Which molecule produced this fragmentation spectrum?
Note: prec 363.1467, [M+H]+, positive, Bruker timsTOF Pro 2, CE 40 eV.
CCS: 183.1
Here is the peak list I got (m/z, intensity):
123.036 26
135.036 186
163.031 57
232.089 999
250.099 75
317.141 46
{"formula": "C17H19FN4O4", "smiles": "CCCc1nc(C(=O)N2CCOC(C(=O)O)C2)nn1-c1ccccc1F"}
